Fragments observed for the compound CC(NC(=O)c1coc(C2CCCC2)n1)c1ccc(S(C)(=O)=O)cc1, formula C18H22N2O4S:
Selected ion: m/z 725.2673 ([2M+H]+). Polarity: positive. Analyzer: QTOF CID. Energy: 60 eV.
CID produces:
MZ           abundance    label
--------------------------------------
121.0646     23           C8H9O+
164.0714     81           C9H10NO2+
181.0975     100          C9H13N2O2+
183.0477     49           C9H11O2S+
Collision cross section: 251.5
